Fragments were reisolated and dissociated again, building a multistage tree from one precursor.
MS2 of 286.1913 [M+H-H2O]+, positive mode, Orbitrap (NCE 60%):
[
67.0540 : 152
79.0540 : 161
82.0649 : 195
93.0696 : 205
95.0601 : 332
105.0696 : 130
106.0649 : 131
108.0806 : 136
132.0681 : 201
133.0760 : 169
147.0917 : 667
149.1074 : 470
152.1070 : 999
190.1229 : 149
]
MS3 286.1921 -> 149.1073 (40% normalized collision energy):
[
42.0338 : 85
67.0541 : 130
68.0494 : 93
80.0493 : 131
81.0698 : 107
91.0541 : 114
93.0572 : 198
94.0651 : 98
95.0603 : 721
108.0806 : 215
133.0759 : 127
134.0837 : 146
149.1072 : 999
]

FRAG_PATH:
C17H24N3O+ -(C8H11NO)-> C9H13N2+
{"formula": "C17H25N3O2", "smiles": "Cn1nccc1C1OCCC1CN1CC2CC3CC2C1C3O"}
